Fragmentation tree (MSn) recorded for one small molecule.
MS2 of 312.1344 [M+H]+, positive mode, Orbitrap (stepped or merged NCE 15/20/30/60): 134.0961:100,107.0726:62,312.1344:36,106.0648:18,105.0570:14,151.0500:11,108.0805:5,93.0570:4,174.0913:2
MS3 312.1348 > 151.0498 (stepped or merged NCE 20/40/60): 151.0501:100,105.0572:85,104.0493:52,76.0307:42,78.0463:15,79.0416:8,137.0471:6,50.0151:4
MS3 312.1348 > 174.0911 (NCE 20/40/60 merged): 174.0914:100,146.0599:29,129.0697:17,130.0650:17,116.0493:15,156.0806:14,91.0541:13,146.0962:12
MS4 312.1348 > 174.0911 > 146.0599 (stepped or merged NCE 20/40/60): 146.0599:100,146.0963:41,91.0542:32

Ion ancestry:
C17H18N3O3+ -(C10H11NO)-> C7H7N2O2+
C17H18N3O3+ -(C6H6N2O2)-> C11H12NO+ -(C2H4)-> C9H8NO+
{"formula": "C17H17N3O3", "smiles": "Cc1cccc(NC2CCN(c3cccc([N+](=O)[O-])c3)C2=O)c1"}
